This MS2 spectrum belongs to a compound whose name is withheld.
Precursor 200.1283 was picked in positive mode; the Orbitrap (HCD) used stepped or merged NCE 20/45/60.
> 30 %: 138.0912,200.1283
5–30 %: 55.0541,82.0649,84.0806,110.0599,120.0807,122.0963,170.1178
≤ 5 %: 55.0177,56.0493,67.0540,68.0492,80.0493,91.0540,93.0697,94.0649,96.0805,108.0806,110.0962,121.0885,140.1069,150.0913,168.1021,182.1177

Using [M+H]+, the arithmetic 200.1283 - 1.0073 gives 199.1210 Da for M.
The 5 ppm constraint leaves C10H17NO3 alone (+0.9 ppm, RDBE 3).
Observed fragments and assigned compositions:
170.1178 C9H16NO2+, loss of formaldehyde (CH2O)
138.0912 C8H12NO+, loss of C2H6O2
122.0963 C8H12N+, loss of C2H6O3
120.0807 C8H10N+, loss of C2H8O3
110.0599 C6H8NO+, loss of C4H10O2
108.0806 C7H10N+, loss of C3H8O3
84.0806 C5H10N+, loss of C5H8O3; tetrahydropyridinium (piperidine type)
82.0649 C5H8N+, loss of C5H10O3
55.0541 C4H7+, loss of C6H11NO3
Explained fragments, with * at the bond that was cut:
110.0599 *C(=O)C1CCN(*)CC1
84.0806 *C1CCN(*)CC1
82.0649 *C1CCN(*)CC1
Into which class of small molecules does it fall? Quinuclidines / Quinuclidones
Spectrum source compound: COCC1(CO)C(=O)C2CCN1CC2, C10H17NO3.
